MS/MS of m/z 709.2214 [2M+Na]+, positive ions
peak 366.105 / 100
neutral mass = 343.1155
formula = C18H18FN3OS
instrument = Bruker timsTOF Pro 2
collision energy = 40 eV
ccs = 252.7
